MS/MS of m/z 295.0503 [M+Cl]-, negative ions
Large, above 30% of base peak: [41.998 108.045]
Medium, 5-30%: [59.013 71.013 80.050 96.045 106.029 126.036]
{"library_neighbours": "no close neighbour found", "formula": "C10H13FN2O5", "fragments": "71.013 C3H3O2-; 59.013 C2H3O2-; 41.998 CNO-", "diagnostic_ions": "41.998 = cyanate", "groups": "alcohol, pyrimidine", "smiles": "CC1(F)C(O)C(CO)OC1n1ccc(=O)[nH]c1=O", "instrument": "Orbitrap ID-X", "collision_energy": "60% (normalized)"}
